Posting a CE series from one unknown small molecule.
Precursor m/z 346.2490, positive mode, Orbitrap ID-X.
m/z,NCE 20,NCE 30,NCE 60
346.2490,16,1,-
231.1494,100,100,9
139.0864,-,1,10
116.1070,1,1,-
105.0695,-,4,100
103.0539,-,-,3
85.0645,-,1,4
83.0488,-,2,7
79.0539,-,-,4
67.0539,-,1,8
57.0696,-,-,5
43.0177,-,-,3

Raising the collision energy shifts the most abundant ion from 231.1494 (C14H19N2O+) to 105.0695 (C8H9+).
Question: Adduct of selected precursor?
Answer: [M+H]+
Question: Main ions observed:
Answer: 231.1494 C14H19N2O+; 139.0864 C7H11N2O+; 105.0695 C8H9+
Question: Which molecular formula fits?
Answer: C20H31N3O2
Question: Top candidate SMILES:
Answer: CN(C(=O)NCC1CCN(CCc2ccccc2)C1)C1CCOCC1
